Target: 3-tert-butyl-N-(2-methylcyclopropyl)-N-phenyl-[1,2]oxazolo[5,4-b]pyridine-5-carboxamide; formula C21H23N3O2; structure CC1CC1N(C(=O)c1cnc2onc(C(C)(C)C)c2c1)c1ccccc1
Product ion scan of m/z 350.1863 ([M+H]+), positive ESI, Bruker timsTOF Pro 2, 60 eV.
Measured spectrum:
77.0387 [81.4]
92.0371 [58.7]
93.0446 [35.1]
104.0497 [35.2]
106.0653 [46.6]
117.0577 [29.4]
118.0655 [31.1]
119.0243 [58.6]
120.0323 [100.0]
130.0654 [34.3]
132.0806 [38.0]
147.0195 [50.5]
